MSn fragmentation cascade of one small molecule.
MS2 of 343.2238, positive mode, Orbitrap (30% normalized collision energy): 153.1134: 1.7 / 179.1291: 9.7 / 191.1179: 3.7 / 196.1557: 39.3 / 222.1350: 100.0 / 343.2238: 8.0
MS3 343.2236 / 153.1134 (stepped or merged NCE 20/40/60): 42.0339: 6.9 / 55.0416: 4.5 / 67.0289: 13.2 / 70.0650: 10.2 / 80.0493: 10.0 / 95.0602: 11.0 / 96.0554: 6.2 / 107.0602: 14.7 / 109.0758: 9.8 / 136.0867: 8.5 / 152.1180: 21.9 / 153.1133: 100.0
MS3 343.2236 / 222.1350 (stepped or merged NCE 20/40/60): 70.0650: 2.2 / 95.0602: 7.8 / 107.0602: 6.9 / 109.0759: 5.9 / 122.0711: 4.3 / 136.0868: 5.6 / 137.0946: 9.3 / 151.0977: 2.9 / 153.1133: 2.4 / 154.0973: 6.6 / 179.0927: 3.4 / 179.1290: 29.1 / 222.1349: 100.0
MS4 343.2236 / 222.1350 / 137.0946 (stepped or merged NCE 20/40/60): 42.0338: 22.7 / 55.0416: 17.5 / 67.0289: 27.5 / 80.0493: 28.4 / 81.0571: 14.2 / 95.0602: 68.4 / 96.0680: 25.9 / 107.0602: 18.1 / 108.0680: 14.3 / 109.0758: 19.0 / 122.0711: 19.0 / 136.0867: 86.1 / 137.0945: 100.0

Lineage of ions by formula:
C18H27N6O+, minus C11H14N2O gives C7H13N4+
C18H27N6O+, minus C8H11N gives C10H16N5O+, minus C3H5N2O gives C7H11N3+
Adduct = [M+H]+
Formula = C18H26N6O
Smiles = Cc1cc(N(C)C)nc(NCCNC(=O)Nc2ccc(C)c(C)c2)n1
